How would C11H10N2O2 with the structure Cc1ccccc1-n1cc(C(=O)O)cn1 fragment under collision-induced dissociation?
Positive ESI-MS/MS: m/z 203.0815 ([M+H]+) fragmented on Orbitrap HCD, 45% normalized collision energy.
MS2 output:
<x>65.039 91.054 103.054 105.070 109.065 115.054 117.057 118.065 130.065 132.081 133.076 140.050 142.053 142.065 143.061 157.076 158.060 159.092 185.071 203.082</x>
<rel>12 100 7 10 10 11 49 23 42 22 5 5 6 15 5 17 15 19 13 11</rel>
<ann>"" "C7H7+" "" "" "" "" "" "" "" "" "" "C10H6N+" "C9H6N2+" "C10H8N+" "C9H7N2+" "C10H9N2+" "" "C10H11N2+" "C11H9N2O+" "C11H11N2O2+"</ann>
